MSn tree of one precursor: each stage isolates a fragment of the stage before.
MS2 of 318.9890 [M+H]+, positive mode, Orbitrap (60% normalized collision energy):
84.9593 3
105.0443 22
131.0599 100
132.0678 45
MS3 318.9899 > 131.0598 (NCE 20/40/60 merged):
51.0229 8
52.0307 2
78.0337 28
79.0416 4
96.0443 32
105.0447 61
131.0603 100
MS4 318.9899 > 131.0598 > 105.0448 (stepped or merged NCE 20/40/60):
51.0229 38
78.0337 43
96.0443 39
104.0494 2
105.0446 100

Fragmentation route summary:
C14H12BrN2S+ -(C6H5BrS)-> C8H7N2+ -(C2H2)-> C6H5N2+
Q: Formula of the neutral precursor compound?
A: C14H11BrN2S
Q: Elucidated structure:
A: Brc1ccc(SCc2cn3ccccc3n2)cc1
